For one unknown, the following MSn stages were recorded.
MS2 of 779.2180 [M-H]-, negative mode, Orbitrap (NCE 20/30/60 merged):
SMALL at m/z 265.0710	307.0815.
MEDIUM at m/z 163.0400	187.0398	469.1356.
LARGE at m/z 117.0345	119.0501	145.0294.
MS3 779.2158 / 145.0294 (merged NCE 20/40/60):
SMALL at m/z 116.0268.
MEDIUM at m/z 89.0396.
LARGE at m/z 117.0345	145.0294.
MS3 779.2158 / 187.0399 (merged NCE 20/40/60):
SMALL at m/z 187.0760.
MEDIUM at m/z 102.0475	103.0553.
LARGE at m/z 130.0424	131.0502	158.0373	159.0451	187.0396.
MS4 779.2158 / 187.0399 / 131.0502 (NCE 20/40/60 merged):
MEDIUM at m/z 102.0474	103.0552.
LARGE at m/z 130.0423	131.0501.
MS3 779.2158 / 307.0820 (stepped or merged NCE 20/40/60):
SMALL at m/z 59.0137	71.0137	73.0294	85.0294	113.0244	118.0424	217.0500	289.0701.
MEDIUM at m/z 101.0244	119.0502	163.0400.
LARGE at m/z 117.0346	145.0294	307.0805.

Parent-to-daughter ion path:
C39H39O17-, minus C30H34O15 gives C9H5O2-
C39H39O17-, minus C28H32O14 gives C11H7O3-, minus C2O2 gives C9H7O-
C39H39O17-, minus C24H24O10 gives C15H15O7-
Q: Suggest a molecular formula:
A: C39H40O17
Q: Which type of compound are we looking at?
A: Phenylpropanoids and polyketides > Cinnamic acids and derivatives > Hydroxycinnamic acids and derivatives
Q: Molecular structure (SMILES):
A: O=C(C=Cc1ccc(O)cc1)OCC1OC(OC2(CO)OC(CO)C(OC(=O)C=Cc3ccc(O)cc3)C2O)C(OC(=O)C=Cc2ccc(O)cc2)C(O)C1O
Q: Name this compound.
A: Myricadenin A
